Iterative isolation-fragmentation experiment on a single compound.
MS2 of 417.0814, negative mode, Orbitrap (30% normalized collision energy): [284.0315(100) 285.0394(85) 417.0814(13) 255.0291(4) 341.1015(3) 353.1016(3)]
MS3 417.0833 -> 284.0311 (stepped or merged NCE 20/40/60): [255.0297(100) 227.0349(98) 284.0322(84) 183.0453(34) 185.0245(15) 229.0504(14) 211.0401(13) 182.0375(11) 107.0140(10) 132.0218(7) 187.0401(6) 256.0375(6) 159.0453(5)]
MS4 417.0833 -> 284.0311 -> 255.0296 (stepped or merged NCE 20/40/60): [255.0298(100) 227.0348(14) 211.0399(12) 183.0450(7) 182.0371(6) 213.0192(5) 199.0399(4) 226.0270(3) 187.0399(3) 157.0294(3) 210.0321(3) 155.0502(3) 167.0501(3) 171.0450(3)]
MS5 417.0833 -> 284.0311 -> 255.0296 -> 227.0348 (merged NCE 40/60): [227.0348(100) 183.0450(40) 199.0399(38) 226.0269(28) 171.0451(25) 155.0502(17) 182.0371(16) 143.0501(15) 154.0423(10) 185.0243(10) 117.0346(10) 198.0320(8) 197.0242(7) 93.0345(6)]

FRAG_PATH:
C20H17O10- -(C5H9O4)-> C15H8O6- -(CHO)-> C14H7O5- -(CO)-> C13H7O4-
- What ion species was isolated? [M-H]-
- what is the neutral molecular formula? C20H18O10
- Suggested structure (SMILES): O=c1c(OC2OC(CO)C(O)C2O)c(-c2ccc(O)cc2)oc2cc(O)cc(O)c12
- Compound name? Juglanin
- Which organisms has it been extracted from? Rosa gallica, Polygonum aviculare, Phlebodium decumanum, Rosa rugosa and others
